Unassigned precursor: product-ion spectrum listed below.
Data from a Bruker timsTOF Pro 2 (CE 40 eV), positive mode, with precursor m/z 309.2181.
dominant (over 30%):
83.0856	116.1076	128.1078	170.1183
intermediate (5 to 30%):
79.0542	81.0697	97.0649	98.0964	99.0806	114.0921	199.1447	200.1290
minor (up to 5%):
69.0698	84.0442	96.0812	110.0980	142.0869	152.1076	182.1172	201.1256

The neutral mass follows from [M+H]+ as 309.2181 - 1.0073 = 308.2108 Da.
Candidate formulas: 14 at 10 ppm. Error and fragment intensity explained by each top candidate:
C17H28N2O3 +2.7 ppm, 91%
C11H29N6O2P +6.0 ppm, 80%
C10H25FN8O2 +7.7 ppm, 80%
Best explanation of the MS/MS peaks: C17H28N2O3 (+2.7 ppm, RDBE 5).
Peak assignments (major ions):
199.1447 C10H19N2O2+, loss of C7H10O
170.1183 C9H16NO2+, loss of C8H13NO
128.1078 C7H14NO+, loss of C10H15NO2
116.1076 C6H14NO+, loss of C11H15NO2
83.0856 C6H11+, loss of C11H18N2O3
Substructures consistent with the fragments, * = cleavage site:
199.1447 *N1CC(C(=O)N2CCC(CCO)C2)C1
116.1076 *N1CCC(CCO)C1
83.0856 *C1CCCCC1
Best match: 2-[1-(1-cyclohexanecarbonylazetidine-3-carbonyl)pyrrolidin-3-yl]ethan-1-ol (C17H28N2O3), SMILES O=C(C1CN(C(=O)C2CCCCC2)C1)N1CCC(CCO)C1
